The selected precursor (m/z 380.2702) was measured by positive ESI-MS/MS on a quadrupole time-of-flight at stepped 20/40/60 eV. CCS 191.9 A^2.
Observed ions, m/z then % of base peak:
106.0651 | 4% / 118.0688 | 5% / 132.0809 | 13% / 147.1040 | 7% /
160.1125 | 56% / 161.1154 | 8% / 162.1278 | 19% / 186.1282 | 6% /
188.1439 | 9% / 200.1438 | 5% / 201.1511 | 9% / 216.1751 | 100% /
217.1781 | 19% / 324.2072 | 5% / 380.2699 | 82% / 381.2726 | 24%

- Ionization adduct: [M+H]+
- Exact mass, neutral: 379.2624
- PRECURSOR_FORMULA: C24H34N3O+
- Which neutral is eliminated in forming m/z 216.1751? C9H12N2O
- Determine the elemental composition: C24H33N3O
- RDBE: 10
- Annotated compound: 1-(4-tert-butylphenyl)-N-[(2R,3S)-2-(pyridin-3-yl)oxolan-3-yl]piperidin-4-amine
- Give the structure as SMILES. C1CN(c2ccc(C(C)(C)C)cc2)CCC1NC1CCOC1c1cccnc1
